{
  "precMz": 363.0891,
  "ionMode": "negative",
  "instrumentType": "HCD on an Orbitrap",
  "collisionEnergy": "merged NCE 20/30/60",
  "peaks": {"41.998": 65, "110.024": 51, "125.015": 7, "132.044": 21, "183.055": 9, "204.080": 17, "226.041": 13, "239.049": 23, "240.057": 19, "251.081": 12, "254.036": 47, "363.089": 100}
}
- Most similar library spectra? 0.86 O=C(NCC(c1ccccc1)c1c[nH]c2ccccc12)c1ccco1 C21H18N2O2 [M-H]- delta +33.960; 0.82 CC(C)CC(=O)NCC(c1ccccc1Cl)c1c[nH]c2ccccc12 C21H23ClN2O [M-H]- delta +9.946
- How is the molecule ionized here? [M-H]-
- Based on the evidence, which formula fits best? C21H17ClN2O2
- Any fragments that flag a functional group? 41.998 = cyanate
- Structure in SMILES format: c1coc(C(=O)NCC(c2ccccc2Cl)c2c[nH]c3ccccc23)c1
- What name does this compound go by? N-[2-(2-chlorophenyl)-2-(1H-indol-3-yl)ethyl]furan-2-carboxamide
